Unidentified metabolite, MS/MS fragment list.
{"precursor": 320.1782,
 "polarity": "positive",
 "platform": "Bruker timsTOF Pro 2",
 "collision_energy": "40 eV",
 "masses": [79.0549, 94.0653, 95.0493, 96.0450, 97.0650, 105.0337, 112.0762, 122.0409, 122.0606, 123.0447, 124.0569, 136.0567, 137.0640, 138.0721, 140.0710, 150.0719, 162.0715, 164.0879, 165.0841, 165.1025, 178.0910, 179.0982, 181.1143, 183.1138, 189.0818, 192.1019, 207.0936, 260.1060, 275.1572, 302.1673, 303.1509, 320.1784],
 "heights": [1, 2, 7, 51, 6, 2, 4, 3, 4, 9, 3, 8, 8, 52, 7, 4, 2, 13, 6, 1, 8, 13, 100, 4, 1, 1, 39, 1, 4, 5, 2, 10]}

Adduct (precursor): [M+H]+. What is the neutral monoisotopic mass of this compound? 319.1696. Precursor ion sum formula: C17H23FN3O2+. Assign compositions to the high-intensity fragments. 207.0936 C11H12FN2O+, 181.1143 C10H14FN2+, 179.0982 C10H12FN2+, 164.0879 C10H11FN+, 138.0721 C8H9FN+. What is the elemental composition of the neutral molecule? C17H22FN3O2. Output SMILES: O=C1CCC(CC(=O)N2CCN(c3ccc(F)cc3)CC2)CN1.
